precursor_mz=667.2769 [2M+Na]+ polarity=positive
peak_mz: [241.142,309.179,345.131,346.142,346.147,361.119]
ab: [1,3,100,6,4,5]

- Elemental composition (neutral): C18H18N4O2
- Determine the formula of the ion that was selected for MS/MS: C36H36N8NaO4+
- How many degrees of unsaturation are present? 12
- Deduced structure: COc1ccc(C(NC(=O)c2cn3cccnc3n2)C2CC2)cc1
- MS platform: Bruker timsTOF Pro 2
- Collision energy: 20 eV
- Collision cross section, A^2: 257.7
